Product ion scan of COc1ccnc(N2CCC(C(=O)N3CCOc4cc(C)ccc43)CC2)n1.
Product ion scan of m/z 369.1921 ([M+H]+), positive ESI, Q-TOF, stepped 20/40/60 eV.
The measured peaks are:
strong (>30%): 138.0671 [C6H8N3O+] 192.1138 [C10H14N3O+] 220.1090 [C11H14N3O2+] 369.1935 [C20H25N4O3+]
medium (5-30%): 109.0404 [C5H5N2O+] 164.0825 [C8H10N3O+]
weak (<5%): 176.0828 [C9H10N3O+] 190.0981 [C10H12N3O+] 191.1057 202.0989 [C11H12N3O+]
